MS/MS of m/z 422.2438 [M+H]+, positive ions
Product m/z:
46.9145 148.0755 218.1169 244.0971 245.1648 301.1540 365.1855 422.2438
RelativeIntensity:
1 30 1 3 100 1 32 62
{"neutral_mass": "421.2365", "candidate_formulas": "C25H31N3O3 (0.0 ppm), C18H37ClN5O2P (-1.9 ppm), C22H32FN3O4 (-2.8 ppm); 33 CHNOPSFCl formulas within 5 ppm", "formula": "C25H31N3O3", "fragments": "365.1855 C22H25N2O3+; 245.1648 C15H21N2O+; 148.0755 C9H10NO+", "name": "N-CYCLOPROPYL-4-({1-[4-(DIMETHYLAMINO)BENZOYL]PIPERIDIN-3-YL}METHOXY)BENZAMIDE", "smiles": "CN(C)c1ccc(C(=O)N2CCCC(COc3ccc(C(=O)NC4CC4)cc3)C2)cc1", "instrument": "Orbitrap ID-X", "collision_energy": "NCE 20"}
